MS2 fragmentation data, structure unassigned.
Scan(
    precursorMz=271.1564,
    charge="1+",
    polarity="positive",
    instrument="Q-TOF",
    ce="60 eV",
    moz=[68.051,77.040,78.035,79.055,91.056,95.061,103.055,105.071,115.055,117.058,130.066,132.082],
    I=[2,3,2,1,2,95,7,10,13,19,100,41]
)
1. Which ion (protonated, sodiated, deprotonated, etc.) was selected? [M+H]+
2. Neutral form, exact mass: 270.1481
3. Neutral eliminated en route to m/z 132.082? C6H9N3O
4. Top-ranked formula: C15H18N4O
5. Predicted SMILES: Cc1c[nH]nc1CN1Cc2ccccc2CC1C(N)=O
